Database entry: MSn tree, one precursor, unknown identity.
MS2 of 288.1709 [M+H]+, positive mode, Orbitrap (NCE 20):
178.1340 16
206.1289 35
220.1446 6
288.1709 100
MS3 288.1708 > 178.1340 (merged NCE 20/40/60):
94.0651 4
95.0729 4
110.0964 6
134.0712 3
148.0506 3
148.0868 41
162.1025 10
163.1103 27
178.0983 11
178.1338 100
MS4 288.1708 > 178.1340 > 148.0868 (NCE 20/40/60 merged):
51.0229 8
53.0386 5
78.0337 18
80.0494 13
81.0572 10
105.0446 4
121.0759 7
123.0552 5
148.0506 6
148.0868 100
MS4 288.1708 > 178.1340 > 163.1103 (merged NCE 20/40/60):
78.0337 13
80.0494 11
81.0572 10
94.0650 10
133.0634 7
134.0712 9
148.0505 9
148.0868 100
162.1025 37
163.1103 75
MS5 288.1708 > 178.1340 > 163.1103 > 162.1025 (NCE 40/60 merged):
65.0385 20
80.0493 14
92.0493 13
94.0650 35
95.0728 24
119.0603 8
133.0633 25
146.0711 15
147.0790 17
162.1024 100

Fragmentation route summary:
C16H22N3O2+ -(C6H6O2)-> C10H16N3+ -(C2H6)-> C8H10N3+
C16H22N3O2+ -(C6H6O2)-> C10H16N3+ -(CH3)-> C9H13N3+ -(H)-> C9H12N3+
Suggest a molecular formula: C16H21N3O2. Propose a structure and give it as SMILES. CC(C)(C)c1ccnc(N2CCOC(c3ccco3)C2)n1.
